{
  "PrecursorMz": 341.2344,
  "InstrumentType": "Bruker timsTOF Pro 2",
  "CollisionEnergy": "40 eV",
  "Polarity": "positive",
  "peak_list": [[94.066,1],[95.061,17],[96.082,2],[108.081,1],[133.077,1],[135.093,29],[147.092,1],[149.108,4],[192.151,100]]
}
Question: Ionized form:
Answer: [M+H]+
Question: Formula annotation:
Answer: C20H28N4O
Question: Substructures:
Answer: amide; tertiary amine; benzene ring; pyrrolidine; pyrazole
Question: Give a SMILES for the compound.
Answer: Cc1ccc(C)c(NC(=O)C(C)N2CCC(Cc3cnn(C)c3)C2)c1
